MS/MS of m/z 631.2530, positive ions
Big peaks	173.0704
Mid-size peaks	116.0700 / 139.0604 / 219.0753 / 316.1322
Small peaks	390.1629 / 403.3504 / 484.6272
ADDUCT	[2M+H]+
FORMULA	C16H17N3O4
FRAGMENTS	173.0704 C10H9N2O+; 116.0700 C5H10NO2+
GROUPS	carboxylic acid; amide; benzene ring; pyrrolidine
SMILES	Cn1nc(CC(=O)N2CCCC2C(=O)O)c2ccccc2c1=O
NAME	(2R)-1-[2-(3-methyl-4-oxo-3,4-dihydrophthalazin-1-yl)acetyl]pyrrolidine-2-carboxylic acid
INSTRUMENT	Bruker timsTOF Pro 2
COLLISION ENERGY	60 eV
CCS	237.3
